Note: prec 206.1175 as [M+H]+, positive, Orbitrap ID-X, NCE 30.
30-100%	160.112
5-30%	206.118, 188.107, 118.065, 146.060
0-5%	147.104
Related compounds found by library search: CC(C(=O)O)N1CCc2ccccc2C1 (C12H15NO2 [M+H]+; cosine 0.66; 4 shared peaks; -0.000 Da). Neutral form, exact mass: 205.1103. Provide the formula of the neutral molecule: C12H15NO2. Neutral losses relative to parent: H2O (water) to 188.107; CH2O2 (formic acid (or H2O + CO)) to 160.112. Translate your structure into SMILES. O=C(O)Cc1ccccc1N1CCCC1. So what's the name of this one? 2-[2-(pyrrolidin-1-yl)phenyl]acetic acid.
